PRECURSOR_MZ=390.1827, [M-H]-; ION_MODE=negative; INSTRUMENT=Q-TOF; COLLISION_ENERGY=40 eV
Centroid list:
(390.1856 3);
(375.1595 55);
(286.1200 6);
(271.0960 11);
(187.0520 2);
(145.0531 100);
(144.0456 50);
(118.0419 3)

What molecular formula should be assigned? C23H25N3O3. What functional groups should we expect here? amide, lactam, methoxy, benzene ring, indole. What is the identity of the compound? 2-(5-methoxy-1H-indol-3-yl)-N-{1-[(4-methylphenyl)methyl]-2-oxopyrrolidin-3-yl}acetamide. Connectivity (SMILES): COc1ccc2[nH]cc(CC(=O)NC3CCN(Cc4ccc(C)cc4)C3=O)c2c1.
